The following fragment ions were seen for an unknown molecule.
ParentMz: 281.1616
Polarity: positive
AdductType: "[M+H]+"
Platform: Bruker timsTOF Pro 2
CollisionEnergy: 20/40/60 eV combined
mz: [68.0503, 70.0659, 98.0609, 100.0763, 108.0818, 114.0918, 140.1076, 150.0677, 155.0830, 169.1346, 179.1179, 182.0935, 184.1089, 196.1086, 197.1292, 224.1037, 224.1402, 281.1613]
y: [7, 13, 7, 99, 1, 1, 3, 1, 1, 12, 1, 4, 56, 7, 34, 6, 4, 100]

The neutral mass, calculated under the [M+H]+ assumption, is 281.1616 - 1.0073 = 280.1543 Da.
The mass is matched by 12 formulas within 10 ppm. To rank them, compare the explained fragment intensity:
C13H20N4O3 +2.8 ppm, 100%
C8H21ClN8O +5.8 ppm, 99%
C11H25N2O4P -3.1 ppm, 86%
C11H22F2N4S +3.6 ppm, 81%
Most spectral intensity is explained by C13H20N4O3; it sits at +2.8 ppm with RDBE 6.
Main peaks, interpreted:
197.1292 C10H17N2O2+, loss of C3H4N2O
184.1089 C8H14N3O2+, loss of C5H7NO
169.1346 C9H17N2O+, loss of C4H4N2O2
100.0763 C5H10NO+, loss of C8H11N3O2
70.0659 C4H8N+, loss of C9H13N3O3; pyrrolinium (proline/pyrrolidine immonium)
Structural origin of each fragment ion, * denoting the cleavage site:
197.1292 *C1CC(OC)CN1C(=O)CNC1CC1
184.1089 *N1CC(OC)CC1c1nc(C)no1
169.1346 *C1CC(*)N(C(=O)CNC2CC2)C1
100.0763 *C(=O)CNC1CC1
Verdict: COC1CC(c2nc(C)no2)N(C(=O)CNC2CC2)C1 (formula C13H20N4O3).
